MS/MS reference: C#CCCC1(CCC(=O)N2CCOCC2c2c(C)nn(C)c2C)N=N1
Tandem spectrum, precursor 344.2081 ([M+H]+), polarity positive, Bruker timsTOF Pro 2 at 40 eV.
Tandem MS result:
  m_z 77.039 y 417 assignment C6H5+
  m_z 79.055 y 125 assignment C6H7+
  m_z 86.060 y 999 assignment C4H8NO+
  m_z 91.054 y 270 assignment C7H7+
  m_z 111.092 y 180 assignment C6H11N2+
  m_z 123.092 y 114 assignment C7H11N2+
  m_z 137.108 y 124 assignment C8H13N2+
  m_z 153.103 y 589 assignment C8H13N2O+
CCS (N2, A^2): 174.7
